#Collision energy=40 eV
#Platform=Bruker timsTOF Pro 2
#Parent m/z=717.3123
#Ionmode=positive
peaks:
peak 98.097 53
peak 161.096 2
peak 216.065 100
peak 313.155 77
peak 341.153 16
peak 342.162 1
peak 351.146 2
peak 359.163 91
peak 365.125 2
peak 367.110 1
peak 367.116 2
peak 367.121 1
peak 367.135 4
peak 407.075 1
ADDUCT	[2M+H]+
FORMULA	C19H22N2O5
SMILES	O=C(NC1(C(=O)O)CCCCC1)c1ccc(CN2C(=O)CCC2=O)cc1
